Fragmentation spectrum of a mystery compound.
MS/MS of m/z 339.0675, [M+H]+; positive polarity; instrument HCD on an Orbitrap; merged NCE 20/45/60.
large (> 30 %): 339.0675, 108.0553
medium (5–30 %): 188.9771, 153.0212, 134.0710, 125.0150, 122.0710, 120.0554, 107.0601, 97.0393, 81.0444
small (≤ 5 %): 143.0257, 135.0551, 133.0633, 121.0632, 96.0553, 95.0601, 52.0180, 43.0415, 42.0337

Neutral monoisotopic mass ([M+H]+): 339.0675 - 1.0073 = 338.0602 Da
formula_candidates=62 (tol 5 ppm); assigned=C14H15ClN4O2S; error=-0.6 ppm; rdbe=9
Consistent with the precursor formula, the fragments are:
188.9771 C7H6ClO2S+, loss of C7H10N4
134.0710 C7H8N3+, loss of C7H8ClNO2S
125.0150 C7H6Cl+, loss of C7H10N4O2S; chlorobenzyl
122.0710 C6H8N3+, loss of C8H8ClNO2S
120.0554 C6H6N3+, loss of C8H10ClNO2S
108.0553 C5H6N3+, loss of C9H10ClNO2S
81.0444 C4H5N2+, loss of C10H11ClN2O2S
These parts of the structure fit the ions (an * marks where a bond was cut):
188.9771 *S(=O)(=O)c1ccc(C)c(Cl)c1
134.0710 *C1CN(c2cnccn2)C1
125.0150 *c1ccc(C)c(Cl)c1
122.0710 *CN(C*)c1cnccn1
Solution: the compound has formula C14H15ClN4O2S and SMILES Cc1ccc(S(=O)(=O)NC2CN(c3cnccn3)C2)cc1Cl.
